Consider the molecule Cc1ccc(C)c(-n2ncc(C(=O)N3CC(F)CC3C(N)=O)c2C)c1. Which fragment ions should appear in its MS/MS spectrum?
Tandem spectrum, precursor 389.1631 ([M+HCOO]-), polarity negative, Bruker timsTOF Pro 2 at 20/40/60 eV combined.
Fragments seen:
m/z (Th);I(rel);Annotation
68.0247;2;
137.0357;4;C6H5N2O2-
137.0430;2;
143.0692;3;
157.0397;11;
158.0952;2;
185.1077;100;C12H13N2-
228.1156;3;
272.0816;4;
292.0855;3;
323.1516;56;C18H19N4O2-
324.1659;3;
343.1604;33;C18H20FN4O2-
344.1587;3;
